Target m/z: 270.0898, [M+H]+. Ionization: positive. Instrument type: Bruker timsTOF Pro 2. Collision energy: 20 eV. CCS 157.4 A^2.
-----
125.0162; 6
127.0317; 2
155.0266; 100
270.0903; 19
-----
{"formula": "C13H16ClNO3", "diagnostic_ions": "125.0162 = chlorobenzyl", "smiles": "COc1ccc(Cl)cc1CN1CCCC1C(=O)O"}
